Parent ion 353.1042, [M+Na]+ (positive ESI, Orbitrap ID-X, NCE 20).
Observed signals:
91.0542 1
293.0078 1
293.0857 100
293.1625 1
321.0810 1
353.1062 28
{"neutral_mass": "330.1150", "formula": "C16H18N4O2S", "groups": "amide, thiophene, pyrazole", "smiles": "Cc1noc(C)c1CC(=O)NCC(c1cccs1)n1cccn1"}
